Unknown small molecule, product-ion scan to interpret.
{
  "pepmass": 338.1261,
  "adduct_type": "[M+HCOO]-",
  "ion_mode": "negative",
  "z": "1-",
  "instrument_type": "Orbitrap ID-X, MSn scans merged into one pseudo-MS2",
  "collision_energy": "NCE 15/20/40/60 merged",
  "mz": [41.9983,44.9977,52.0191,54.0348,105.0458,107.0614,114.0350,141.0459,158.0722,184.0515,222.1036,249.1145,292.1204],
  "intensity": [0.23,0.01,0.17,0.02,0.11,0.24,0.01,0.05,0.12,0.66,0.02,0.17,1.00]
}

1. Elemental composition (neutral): C16H15N5O
2. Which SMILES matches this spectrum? O=C(Nc1cccc(-c2ccn[nH]2)c1)c1n[nH]c2c1CCC2
